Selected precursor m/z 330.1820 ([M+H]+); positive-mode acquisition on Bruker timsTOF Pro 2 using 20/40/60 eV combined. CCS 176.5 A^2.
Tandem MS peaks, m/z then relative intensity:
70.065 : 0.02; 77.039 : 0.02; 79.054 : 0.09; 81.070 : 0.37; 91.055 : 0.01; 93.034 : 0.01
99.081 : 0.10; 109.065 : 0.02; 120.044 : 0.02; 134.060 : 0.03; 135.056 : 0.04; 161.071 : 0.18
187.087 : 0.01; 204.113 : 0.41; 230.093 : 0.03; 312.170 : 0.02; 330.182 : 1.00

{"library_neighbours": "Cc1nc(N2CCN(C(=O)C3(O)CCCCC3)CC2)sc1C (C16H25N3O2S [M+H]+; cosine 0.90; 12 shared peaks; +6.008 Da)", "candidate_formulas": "C18H23N3O3 (+2.4 ppm), C15H27ClF3NO (+4.2 ppm), C13H24ClN7O (+5.0 ppm), C10H28ClN7OS (-5.3 ppm); 36 CHNOPSFCl formulas within 10 ppm", "formula": "C18H23N3O3", "fragments": "204.113 C11H14N3O+, 161.071 C9H9N2O+, 135.056 C7H7N2O+, 134.060 C8H8NO+, 99.081 C6H11O+, 81.070 C6H9+, 79.054 C6H7+", "smiles": "C(=O)(C1CCC(C)(C)O1)N1CCN(c2nc3ccccc3o2)CC1"}
